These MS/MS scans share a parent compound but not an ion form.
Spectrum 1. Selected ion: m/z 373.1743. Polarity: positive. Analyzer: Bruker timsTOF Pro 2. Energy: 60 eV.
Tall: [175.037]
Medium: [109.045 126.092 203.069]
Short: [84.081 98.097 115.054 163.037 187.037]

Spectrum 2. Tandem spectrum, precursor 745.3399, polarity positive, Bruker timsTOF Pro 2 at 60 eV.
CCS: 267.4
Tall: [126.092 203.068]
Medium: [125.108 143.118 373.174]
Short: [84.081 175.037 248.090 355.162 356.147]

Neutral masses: 372.1670 from 373.1743 as [M+H]+; 372.1663 from 745.3399 as [2M+H]+.
1. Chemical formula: C18H23F3N2O3
2. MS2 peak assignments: from the [2M+H]+ precursor, 373.174 C18H24F3N2O3+, 203.068 C10H10F3O+, 143.118 C7H15N2O+, 126.092 C7H12NO+, 125.108 C7H13N2+
3. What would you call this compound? N-(2,2-dimethyl-6-oxopiperidin-3-yl)-2-methyl-2-[4-(trifluoromethoxy)phenyl]propanamide
4. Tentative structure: c1cc(OC(F)(F)F)ccc1C(C)(C)C(=O)NC1CCC(=O)NC1(C)C
